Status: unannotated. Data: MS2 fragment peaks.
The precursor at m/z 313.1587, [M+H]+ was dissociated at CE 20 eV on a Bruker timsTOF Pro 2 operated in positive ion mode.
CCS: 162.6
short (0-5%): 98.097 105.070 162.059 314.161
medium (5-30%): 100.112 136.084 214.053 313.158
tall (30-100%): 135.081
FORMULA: C15H24N2O3S
SMILES: COc1ccccc1CCNS(=O)(=O)N1CCCCC1C
